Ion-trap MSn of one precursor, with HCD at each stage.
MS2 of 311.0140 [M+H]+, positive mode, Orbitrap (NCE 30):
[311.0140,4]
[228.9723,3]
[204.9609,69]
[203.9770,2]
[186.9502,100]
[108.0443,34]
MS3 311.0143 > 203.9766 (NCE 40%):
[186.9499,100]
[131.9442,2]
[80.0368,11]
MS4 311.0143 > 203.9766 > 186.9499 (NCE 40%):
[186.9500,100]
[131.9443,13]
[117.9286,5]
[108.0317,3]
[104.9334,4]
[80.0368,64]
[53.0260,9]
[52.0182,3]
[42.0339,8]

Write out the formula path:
C11H12BrN4O2+ -(C6H5NO)-> C5H7BrN3O+ -(H3N)-> C5H4BrN2O+
Question: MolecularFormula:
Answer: C11H11BrN4O2
Question: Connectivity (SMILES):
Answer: Cc1ccc(C=NNC(=O)c2c(Br)cnn2C)o1
